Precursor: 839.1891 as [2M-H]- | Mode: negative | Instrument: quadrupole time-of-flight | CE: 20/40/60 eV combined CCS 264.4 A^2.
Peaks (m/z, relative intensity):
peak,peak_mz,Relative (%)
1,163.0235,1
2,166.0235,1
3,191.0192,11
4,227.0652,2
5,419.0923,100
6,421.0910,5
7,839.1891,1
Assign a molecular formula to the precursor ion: C36H29F6N12O2S2-. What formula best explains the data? C18H15F3N6OS. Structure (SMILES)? Cc1nn(Cc2ccccc2)c2sc(C(=O)NCc3nc(C(F)(F)F)n[nH]3)cc12.
